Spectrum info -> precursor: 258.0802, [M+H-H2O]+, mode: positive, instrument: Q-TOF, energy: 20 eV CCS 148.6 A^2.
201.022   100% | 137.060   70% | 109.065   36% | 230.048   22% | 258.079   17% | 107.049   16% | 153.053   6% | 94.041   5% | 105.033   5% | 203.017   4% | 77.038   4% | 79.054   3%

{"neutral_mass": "275.0827", "candidate_formulas": "C6H16Cl2FN7 (+2.4 ppm), C11H17NO5S (+2.7 ppm), C8H16ClF2N3O3 (-4.9 ppm), C11H18ClN3OS (-8.8 ppm); 30 CHNOPSFCl formulas within 10 ppm", "formula": "C11H17NO5S", "fragments": "230.048 C9H12NO4S+; 201.022 C8H9O4S+; 137.060 C8H9O2+; 109.065 C7H9O+; 107.049 C7H7O+; 105.033 C7H5O+; 94.041 C6H6O+; 77.038 C6H5+", "diagnostic_ions": "77.038 = phenyl", "groups": "alcohol; methoxy; sulfonamide; benzene ring", "smiles": "COc1ccc(OC)c(S(=O)(=O)NCCCO)c1"}
